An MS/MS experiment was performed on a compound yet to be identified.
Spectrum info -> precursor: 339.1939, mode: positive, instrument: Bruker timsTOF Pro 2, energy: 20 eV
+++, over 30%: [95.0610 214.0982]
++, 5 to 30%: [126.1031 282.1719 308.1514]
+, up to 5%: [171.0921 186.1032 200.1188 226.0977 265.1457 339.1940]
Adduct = [M+H]+
Formula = C18H22N6O
Groups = urea, benzene ring, pyrazole
Smiles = CN(Cc1cnn(C)c1)C(=O)NCCc1ccn(-c2ccccc2)n1
